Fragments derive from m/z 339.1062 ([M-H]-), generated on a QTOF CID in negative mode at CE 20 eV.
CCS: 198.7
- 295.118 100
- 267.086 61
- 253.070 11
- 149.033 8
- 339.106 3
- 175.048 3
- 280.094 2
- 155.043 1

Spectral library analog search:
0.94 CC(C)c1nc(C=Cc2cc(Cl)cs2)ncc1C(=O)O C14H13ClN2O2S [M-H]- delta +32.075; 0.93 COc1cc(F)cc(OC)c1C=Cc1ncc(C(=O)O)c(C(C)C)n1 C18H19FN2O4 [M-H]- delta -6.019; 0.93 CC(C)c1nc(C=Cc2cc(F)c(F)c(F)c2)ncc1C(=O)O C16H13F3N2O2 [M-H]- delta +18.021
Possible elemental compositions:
C15H15F3N4O2 (-3.6 ppm), C12H25ClN4OS2 (-6.9 ppm), C12H18F6O4 (+7.5 ppm), C16H16N6OS (+8.4 ppm); 76 CHNOPSFCl formulas within 10 ppm
Molecular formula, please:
C15H15F3N4O2
Q: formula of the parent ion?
C15H14F3N4O2-
What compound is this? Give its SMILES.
CC(C)c1nc(C=Cc2cc(C(F)(F)F)nn2C)ncc1C(=O)O
